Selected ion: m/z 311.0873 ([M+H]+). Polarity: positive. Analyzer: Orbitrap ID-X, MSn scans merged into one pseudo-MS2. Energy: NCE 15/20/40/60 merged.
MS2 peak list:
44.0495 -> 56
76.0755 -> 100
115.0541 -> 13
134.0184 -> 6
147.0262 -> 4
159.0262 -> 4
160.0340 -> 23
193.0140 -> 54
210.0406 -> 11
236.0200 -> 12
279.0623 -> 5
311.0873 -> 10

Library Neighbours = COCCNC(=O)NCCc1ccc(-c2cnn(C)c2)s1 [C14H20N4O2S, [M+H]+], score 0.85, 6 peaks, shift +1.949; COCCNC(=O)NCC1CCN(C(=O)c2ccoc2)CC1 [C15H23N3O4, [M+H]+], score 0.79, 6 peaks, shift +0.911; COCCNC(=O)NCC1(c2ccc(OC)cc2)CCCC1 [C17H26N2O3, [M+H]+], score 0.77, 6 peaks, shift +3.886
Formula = C14H18N2O2S2
Smiles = COCCNC(=O)NCCc1ccc(-c2cccs2)s1
